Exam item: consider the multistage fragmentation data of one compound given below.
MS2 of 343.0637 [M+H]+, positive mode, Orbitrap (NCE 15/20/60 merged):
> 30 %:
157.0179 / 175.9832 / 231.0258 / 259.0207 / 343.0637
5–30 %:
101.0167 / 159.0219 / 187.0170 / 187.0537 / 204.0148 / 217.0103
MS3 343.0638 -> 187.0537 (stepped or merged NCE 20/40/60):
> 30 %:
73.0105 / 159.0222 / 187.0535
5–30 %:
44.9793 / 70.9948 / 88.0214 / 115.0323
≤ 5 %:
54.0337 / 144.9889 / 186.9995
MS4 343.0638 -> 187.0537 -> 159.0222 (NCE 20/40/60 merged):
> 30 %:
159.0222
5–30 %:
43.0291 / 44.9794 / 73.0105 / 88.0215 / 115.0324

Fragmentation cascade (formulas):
C11H15N6O3S2+ -(C4H4N4OS)-> C7H11N2O2S+ -(C2H4)-> C5H7N2O2S+
1. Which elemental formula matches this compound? C11H14N6O3S2
2. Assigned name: Ethyl 4-methyl-2-[[2-(1-methyltetrazol-5-yl)sulfanylacetyl]amino]-1,3-thiazole-5-carboxylate
3. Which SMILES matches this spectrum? CCOC(=O)c1sc(NC(=O)CSc2nnnn2C)nc1C
